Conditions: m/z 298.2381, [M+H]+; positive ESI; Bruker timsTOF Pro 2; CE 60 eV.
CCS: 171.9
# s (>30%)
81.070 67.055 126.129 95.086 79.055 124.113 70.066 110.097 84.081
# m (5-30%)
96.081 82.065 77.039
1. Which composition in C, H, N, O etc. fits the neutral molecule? C17H31NO3
2. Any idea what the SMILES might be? C1CCCCC1(O)CC(=O)N1CCCCC(CCOC)C1
